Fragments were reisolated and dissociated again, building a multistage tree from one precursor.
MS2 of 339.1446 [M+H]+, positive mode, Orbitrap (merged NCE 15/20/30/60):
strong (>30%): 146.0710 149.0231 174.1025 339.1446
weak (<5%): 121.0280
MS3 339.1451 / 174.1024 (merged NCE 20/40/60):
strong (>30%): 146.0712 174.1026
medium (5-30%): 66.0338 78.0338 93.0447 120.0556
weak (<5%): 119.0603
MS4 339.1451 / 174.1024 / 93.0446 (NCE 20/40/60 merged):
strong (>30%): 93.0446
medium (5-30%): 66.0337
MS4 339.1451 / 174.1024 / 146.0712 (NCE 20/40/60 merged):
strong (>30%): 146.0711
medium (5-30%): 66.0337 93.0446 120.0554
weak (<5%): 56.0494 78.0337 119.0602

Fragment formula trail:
C18H19N4O3+, minus C8H7NO3 gives C10H12N3+, minus C2H4 gives C8H8N3+
{"formula": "C18H18N4O3", "smiles": "CCn1c(CCNC(=O)c2ccc3c(c2)OCO3)nc2cccnc21", "name": "N-(2-{3-ETHYL-3H-IMIDAZO[4,5-B]PYRIDIN-2-YL}ETHYL)-2H-1,3-BENZODIOXOLE-5-CARBOXAMIDE"}
